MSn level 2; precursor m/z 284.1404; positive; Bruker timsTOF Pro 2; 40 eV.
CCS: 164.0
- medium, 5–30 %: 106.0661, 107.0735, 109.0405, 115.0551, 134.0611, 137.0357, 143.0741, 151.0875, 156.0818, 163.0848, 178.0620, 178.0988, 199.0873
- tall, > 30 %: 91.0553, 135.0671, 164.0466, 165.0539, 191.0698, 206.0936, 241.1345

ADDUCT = [M+H]+
NEUTRAL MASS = 283.1321
FORMULA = C16H17N3O2
SMILES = C(C=C)N1CC2=C(C1=O)C(c1ccccc1)NC(=O)N2C
